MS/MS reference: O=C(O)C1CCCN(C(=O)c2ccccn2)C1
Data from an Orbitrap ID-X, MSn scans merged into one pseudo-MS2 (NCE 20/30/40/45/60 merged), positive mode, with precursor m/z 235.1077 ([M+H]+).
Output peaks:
(96.044 100) = C5H6NO+
(78.034 43) = C5H4N+
(124.039 42) = C6H6NO2+
(51.023 32) = C4H3+
(235.108 31) = C12H15N2O3+
(217.097 29) = C12H13N2O2+
(106.029 11) = C6H4NO+
(189.102 5) = C11H13N2O+
(105.045 4) = C6H5N2+
(84.081 2) = C5H10N+
